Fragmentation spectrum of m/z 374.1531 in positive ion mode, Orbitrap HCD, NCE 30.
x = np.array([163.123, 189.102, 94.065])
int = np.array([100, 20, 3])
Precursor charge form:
[M+H]+
Molecular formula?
C19H23N3O3S
Anyone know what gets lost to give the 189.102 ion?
C8H11NO2S
IHD?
10
Q: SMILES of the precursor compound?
Cc1cccc(C2CCCN2C(=O)NCc2ccc(S(C)(=O)=O)cc2)n1
